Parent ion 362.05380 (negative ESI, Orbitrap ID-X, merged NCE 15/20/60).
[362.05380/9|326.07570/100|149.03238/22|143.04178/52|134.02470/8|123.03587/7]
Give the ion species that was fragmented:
[M+Cl]-
Possible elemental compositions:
C12H17F3NO4P (-1.0 ppm), C10H22N3O3PS2 (+1.2 ppm), C19H18ClNS (-1.4 ppm), C14H12F3N3O3 (+4.0 ppm); 34 CHNOPSFCl formulas within 5 ppm
Which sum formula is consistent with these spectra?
C14H12F3N3O3
Q: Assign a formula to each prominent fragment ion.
326.07570 C14H11F3N3O3-; 149.03238 C5H4F3N2-; 143.04178 C6H5F2N2-; 134.02470 C7H4NO2-; 123.03587 C6H4FN2-
Substructures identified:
amide, benzene ring, pyrazole, trifluoromethyl
Structure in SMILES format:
c1(C(F)(F)F)cc(C)n(CC(=O)Nc2ccc3c(c2)OCO3)n1
